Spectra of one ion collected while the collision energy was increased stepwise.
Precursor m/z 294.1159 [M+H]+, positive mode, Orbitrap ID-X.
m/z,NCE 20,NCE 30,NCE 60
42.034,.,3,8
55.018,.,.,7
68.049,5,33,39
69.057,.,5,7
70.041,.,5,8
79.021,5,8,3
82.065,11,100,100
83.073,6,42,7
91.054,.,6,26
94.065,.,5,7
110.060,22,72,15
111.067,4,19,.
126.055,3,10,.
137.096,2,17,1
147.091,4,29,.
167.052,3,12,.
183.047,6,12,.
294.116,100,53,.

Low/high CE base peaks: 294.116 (C15H20NO3S+) / 82.065 (C5H8N+).
{"formula": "C15H19NO3S", "smiles": "Cc1noc(C)c1CS(=O)(=O)c1ccc(C(C)C)cc1"}
